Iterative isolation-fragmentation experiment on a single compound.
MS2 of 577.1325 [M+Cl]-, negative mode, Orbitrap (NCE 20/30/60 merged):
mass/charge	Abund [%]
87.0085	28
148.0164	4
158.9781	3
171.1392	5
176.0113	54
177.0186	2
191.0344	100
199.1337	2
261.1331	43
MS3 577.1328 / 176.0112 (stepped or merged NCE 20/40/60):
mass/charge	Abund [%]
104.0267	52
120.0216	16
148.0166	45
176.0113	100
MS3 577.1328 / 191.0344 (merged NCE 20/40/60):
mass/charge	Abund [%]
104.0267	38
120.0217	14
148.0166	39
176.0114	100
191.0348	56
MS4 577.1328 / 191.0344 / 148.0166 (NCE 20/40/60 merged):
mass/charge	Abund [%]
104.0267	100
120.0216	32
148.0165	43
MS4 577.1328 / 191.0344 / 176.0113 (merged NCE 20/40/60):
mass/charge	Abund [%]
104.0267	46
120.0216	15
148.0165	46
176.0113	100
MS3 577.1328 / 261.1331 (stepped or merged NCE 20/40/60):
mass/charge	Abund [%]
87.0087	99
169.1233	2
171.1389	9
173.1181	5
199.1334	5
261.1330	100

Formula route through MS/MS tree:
C24H30ClO14-, minus C15H26ClO10 gives C9H4O4-
C24H30ClO14-, minus C14H23ClO10 gives C10H7O4-, minus C2H3O gives C8H4O3-
C24H30ClO14-, minus C14H23ClO10 gives C10H7O4-, minus CH3 gives C9H4O4-
C24H30ClO14-, minus C12H9ClO8 gives C12H21O6-
Q: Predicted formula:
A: C24H30O14
Q: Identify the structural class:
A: Phenylpropanoids and polyketides > Coumarins and derivatives > Coumarin glycosides
Q: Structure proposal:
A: COc1cc2ccc(=O)oc2cc1OC1OC(COC2OC(C)C(O)C(O)C2O)C(O)C(OC(C)=O)C1O
